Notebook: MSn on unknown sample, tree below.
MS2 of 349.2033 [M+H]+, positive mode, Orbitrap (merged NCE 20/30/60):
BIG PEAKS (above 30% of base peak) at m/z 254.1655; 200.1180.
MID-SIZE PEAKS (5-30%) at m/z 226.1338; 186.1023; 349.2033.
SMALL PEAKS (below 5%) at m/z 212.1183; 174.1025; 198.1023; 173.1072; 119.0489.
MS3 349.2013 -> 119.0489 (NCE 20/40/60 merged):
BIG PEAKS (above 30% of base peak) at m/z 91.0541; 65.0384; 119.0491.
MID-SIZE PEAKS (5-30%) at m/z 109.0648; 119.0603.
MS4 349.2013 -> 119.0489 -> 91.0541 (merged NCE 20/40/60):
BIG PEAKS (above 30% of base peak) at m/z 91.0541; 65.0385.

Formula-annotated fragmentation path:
C21H25N4O+ -(C13H18N4)-> C8H7O+ -(CO)-> C7H7+
Identify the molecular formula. C21H24N4O. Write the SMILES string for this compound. Cc1cc(C)c2ccc(N3CCCC(COc4ccncc4)C3)nc2n1.
